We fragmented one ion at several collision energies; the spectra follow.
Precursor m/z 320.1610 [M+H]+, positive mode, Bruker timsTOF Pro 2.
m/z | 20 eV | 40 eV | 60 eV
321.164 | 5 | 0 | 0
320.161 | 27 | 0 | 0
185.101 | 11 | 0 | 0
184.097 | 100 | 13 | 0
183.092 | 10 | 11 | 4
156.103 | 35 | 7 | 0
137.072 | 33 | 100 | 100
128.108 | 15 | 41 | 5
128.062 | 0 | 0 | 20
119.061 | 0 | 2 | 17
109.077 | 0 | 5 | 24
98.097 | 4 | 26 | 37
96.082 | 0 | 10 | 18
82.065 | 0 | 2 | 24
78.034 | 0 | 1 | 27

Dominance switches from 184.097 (C9H14NO3+) to 137.072 (C7H9N2O+) across the collision energy range.
fragments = 184.097 C9H14NO3+, 156.103 C8H14NO2+, 137.072 C7H9N2O+, 128.108 C7H14NO+, 119.061 C7H7N2+, 109.077 C6H9N2+, 98.097 C6H12N+, 96.082 C6H10N+
formula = C16H21N3O4
smiles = COC1CCCCN(CC(=O)N2CCOc3ncccc32)C1=O
